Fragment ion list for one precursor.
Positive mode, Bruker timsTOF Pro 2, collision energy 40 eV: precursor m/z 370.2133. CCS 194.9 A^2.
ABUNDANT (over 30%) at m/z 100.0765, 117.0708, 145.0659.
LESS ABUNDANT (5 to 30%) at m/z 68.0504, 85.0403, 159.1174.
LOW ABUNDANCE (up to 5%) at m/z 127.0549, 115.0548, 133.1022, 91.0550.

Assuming [M+H]+, subtracting the adduct gives 370.2133 - 1.0073 = 369.2060 Da for the neutral.
Mass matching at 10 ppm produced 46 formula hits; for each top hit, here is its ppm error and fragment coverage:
C14H27N9OS +0.3 ppm, 100%
C21H27N3O3 +2.1 ppm, 100%
C15H28N7O2P +4.9 ppm, 100%
Tied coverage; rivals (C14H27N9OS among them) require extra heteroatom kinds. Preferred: C21H27N3O3, +2.1 ppm, RDBE 10.
Consistent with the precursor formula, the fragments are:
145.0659 C10H9O+, loss of C11H19N3O2
117.0708 C9H9+, loss of C12H19N3O3
100.0765 C5H10NO+, loss of C16H18N2O2
85.0403 C3H5N2O+, loss of C18H23NO2
68.0504 C4H6N+, loss of C17H22N2O3
Substructures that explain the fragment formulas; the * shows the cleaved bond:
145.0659 *C(=O)CC=Cc1ccc(*)cc1
117.0708 *c1ccc(C(C)C)cc1
100.0765 *C1CC(OC)CN1*
85.0403 *c1nnc(C)o1
Taken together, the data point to COC1CC(c2nnc(C)o2)N(C(=O)CC=Cc2ccc(C(C)C)cc2)C1 (C21H27N3O3).
